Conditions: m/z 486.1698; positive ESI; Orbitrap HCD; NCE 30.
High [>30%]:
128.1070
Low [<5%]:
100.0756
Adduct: [M+H]+
Formula: C24H25ClFN5O3
Precursor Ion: C24H26ClFN5O3+
Fragments: 128.1070 C7H14NO+, 100.0756 C5H10NO+
Class: Benzodiazines
Name: Canertinib
Smiles: C=CC(=O)Nc1cc2c(Nc3ccc(F)c(Cl)c3)ncnc2cc1OCCCN1CCOCC1
